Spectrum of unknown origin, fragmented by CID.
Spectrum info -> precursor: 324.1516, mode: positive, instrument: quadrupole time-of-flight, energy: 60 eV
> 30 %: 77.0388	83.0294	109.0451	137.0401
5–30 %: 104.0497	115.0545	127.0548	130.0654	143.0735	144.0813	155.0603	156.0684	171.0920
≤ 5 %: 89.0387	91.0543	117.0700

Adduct [M+H]+ -> M = 324.1516 - 1.0073 = 323.1443 Da
Of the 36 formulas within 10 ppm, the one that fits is C19H18FN3O (+2.9 ppm, RDBE 12).
Interpreting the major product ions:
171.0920 C11H11N2+, loss of C8H8FNO
155.0603 C10H7N2+, loss of C9H12FNO
144.0813 C10H10N+, loss of C9H9FN2O
143.0735 C10H9N+, loss of C9H10FN2O
137.0401 C8H6FO+, loss of C11H13N3
130.0654 C9H8N+, loss of C10H11FN2O
109.0451 C7H6F+, loss of C12H13N3O; fluorobenzyl
104.0497 C7H6N+, loss of C12H13FN2O
77.0388 C6H5+, loss of C13H14FN3O; phenyl
Substructures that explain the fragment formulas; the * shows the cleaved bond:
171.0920 *CCc1cnn(-c2ccccc2)c1
155.0603 *Cc1cnn(-c2ccccc2)c1
137.0401 *C(=O)c1ccc(C)cc1F
109.0451 *c1ccc(C)cc1F
The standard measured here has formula C19H18FN3O and structure Cc1ccc(C(=O)NCCc2cnn(-c3ccccc3)c2)c(F)c1.
